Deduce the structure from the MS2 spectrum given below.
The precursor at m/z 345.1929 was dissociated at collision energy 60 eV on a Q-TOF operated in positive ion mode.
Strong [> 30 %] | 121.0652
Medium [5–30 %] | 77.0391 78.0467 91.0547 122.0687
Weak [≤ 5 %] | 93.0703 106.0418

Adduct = [M+H]+
Diagnostic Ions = 121.0652 = methoxybenzyl; 91.0547 = benzyl/tropylium; 77.0391 = phenyl
Formula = C18H24N4O3
Rdbe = 9
Name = 4-hydroxy-N-{1-[(4-methoxyphenyl)methyl]-1H-pyrazol-3-yl}-3,3-dimethylpyrrolidine-1-carboxamide
Smiles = C1(O)CN(C(=O)Nc2ccn(Cc3ccc(OC)cc3)n2)CC1(C)C
